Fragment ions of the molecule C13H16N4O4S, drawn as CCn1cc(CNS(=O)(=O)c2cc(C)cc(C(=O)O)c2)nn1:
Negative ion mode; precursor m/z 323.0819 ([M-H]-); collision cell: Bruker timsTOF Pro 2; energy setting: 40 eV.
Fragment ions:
170.0281:100[C7H8NO2S-] 155.0171:23[C7H7O2S-] 106.0655:23 221.0385:22 97.0764:5 96.0554:4[C4H6N3-] 105.0578:3 91.0548:3[C7H7-] 107.0492:3[C7H7O-]
